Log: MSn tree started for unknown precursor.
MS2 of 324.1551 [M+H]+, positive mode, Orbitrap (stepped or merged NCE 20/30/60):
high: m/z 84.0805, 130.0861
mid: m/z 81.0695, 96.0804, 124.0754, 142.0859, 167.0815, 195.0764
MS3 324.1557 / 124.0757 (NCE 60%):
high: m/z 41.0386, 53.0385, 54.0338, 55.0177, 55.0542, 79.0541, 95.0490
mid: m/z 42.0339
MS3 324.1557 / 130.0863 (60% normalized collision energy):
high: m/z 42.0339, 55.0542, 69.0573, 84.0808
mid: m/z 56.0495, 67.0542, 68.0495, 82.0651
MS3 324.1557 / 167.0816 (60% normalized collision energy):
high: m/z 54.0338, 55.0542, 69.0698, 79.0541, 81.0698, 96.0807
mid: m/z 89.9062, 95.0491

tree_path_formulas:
C15H22N3O5+, minus C8H12N2O4 gives C7H10NO+
C15H22N3O5+, minus C9H10N2O3 gives C6H12NO2+
C15H22N3O5+, minus C7H11NO3 gives C8H11N2O2+
Q: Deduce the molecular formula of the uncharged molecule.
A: C15H21N3O5
Q: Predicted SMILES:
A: CC1(C(=O)O)CCN(C(=O)C2CCC3(CC2)NC(=O)NC3=O)C1
